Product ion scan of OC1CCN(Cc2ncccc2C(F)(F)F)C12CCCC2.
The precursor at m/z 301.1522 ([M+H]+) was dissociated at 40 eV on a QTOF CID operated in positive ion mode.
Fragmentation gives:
+++, 30-100% | 169.0582,189.0644 [C8H8F3N2+]
++, 5-30% | 142.0472,160.0379 [C7H5F3N+],161.0455 [C7H6F3N+]
+, 0-5% | 149.0517
Ion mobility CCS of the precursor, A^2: 162.2
